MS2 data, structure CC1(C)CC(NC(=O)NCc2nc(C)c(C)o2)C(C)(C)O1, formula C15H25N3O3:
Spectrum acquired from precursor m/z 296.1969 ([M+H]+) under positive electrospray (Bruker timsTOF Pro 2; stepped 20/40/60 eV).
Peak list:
(67.0543 2) (69.0337 3) (70.0652 3) (86.0965 3) (88.0756 3) (109.1014 11) (110.0603 100) (126.1279 5) (127.0870 36) (153.0664 17) (170.0930 9) (222.1239 3) (278.1865 4) (296.1972 19)
CCS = 172.4
